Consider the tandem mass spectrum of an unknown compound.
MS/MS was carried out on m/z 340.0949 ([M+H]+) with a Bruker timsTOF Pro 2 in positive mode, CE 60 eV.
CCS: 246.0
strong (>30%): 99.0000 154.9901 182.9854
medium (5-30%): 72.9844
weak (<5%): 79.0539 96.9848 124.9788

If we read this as [M+H]+, the neutral should be 340.0949 - 1.0073 = 339.0876 Da.
Formula: C16H18ClNO5, +0.8 ppm, RDBE 8 (one of 84 candidates at 10 ppm).
Assign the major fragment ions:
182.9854 C8H4ClO3+, loss of C8H15NO2
154.9901 C7H4ClO2+, loss of C9H15NO3
99.0000 C5H4Cl+, loss of C11H15NO5
Structural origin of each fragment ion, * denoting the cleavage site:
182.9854 *C(=O)c1cc(Cl)c2c(c1)OCO2
154.9901 *c1cc(Cl)c2c(c1)OCO2
Taken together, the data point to 3-[1-(7-chloro-1,3-dioxaindane-5-carbonyl)piperidin-2-yl]propanoic acid (C16H18ClNO5; O=C(O)CCC1CCCCN1C(=O)c1cc(Cl)c2c(c1)OCO2).
